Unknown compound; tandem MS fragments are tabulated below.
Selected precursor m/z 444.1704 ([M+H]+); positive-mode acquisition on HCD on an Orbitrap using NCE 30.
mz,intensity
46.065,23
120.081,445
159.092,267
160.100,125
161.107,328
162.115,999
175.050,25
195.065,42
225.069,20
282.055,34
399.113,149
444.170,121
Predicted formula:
C21H25N5O4S
Report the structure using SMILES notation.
Cc1oc(-c2[nH]ncc2C(=O)N(C)C)cc1S(=O)(=O)N1CCN(c2ccccc2)CC1
Name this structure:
N,N-DIMETHYL-5-{5-METHYL-4-[(4-PHENYLPIPERAZIN-1-YL)SULFONYL]FURAN-2-YL}-1H-PYRAZOLE-4-CARBOXAMIDE
